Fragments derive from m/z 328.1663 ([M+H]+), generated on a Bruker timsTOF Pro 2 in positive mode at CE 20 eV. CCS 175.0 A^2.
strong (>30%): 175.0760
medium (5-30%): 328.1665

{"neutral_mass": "327.1583", "candidate_formulas": "C18H21N3O3 (+2.2 ppm), C13H22ClN7O (+4.9 ppm), C14H27ClFNO4 (-6.8 ppm), C15H25N3O3S (-8.1 ppm), C13H19F2N7O (-8.8 ppm); 36 CHNOPSFCl formulas within 10 ppm", "formula": "C18H21N3O3", "smiles": "Cc1nc(C2CCCN2C(=O)c2cccc3c2OC(C)C3C)no1"}
